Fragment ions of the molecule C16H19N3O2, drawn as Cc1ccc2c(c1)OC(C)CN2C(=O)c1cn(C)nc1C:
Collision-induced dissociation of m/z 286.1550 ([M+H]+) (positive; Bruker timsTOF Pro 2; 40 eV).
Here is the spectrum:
<pre>
peak_mz 82.029, h 241
peak_mz 107.049, h 62
peak_mz 123.056, h 1000
peak_mz 134.061, h 348
peak_mz 134.097, h 69
peak_mz 145.065, h 44
peak_mz 147.069, h 119
peak_mz 162.092, h 382
</pre>
